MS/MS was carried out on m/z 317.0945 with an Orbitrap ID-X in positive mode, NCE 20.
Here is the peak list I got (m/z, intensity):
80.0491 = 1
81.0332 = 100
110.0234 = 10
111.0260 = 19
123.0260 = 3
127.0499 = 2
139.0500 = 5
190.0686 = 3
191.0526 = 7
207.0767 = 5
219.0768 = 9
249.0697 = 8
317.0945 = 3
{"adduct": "[M+H]+", "formula": "C16H16N2O3S", "smiles": "Cc1oncc1C(=O)N(CCc1cccs1)Cc1ccoc1"}
